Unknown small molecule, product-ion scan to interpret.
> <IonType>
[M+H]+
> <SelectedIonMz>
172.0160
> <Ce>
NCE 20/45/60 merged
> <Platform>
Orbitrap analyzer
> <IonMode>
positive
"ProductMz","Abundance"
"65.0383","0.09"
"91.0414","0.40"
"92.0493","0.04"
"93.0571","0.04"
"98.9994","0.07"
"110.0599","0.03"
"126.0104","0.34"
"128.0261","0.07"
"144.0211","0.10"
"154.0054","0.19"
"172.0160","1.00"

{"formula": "C7H6ClNO2", "smiles": "Cc1c(Cl)cncc1C(=O)O", "name": "5-Chloro-4-methylnicotinic acid"}
